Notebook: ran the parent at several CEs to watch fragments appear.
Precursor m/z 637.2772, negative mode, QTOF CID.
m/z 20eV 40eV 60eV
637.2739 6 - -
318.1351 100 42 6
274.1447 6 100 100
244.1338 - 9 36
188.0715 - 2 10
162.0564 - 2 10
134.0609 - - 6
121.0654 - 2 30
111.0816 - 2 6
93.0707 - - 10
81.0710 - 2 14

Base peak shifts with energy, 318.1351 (C17H20NO5-) first, then 274.1447 (C16H20NO3-) at the top of the ramp.
Note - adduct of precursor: [2M-H]-
Annotate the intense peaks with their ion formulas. 318.1351 C17H20NO5-, 274.1447 C16H20NO3-, 244.1338 C15H18NO2-, 121.0654 C8H9O-, 93.0707 C7H9-, 81.0710 C6H9-
Proposed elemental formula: C17H21NO5
Best-matching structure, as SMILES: COc1cc(CNC(=O)C2CC23CCOCC3)ccc1C(=O)O
